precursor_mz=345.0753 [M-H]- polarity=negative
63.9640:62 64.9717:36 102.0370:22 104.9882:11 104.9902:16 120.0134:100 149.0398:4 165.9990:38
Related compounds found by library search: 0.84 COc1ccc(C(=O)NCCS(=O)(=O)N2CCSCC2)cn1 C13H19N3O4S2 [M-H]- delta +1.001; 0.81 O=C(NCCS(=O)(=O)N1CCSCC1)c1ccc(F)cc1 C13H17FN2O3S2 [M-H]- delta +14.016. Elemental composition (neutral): C14H19FN2O3S2. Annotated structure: c1cc(CC(=O)NCCS(=O)(=O)N2CCSCC2)ccc1F. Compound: 2-(4-fluorophenyl)-N-[2-(thiomorpholine-4-sulfonyl)ethyl]acetamide. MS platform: Bruker timsTOF Pro 2. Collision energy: 60 eV. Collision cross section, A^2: 174.6.
